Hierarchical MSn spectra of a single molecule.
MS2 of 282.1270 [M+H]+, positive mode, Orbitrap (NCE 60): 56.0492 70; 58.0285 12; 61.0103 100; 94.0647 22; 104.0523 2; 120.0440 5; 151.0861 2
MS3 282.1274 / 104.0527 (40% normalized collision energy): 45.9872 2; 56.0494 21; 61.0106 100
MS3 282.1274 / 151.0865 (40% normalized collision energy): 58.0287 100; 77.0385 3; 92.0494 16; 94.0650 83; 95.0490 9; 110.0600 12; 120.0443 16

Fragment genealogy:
C13H20N3O2S+, minus C9H10N2O2 gives C4H10NS+
C13H20N3O2S+, minus C5H9NOS gives C8H11N2O+
{"formula": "C13H19N3O2S", "smiles": "CNC(=O)c1cccc(NC(=O)C(N)CCSC)c1"}
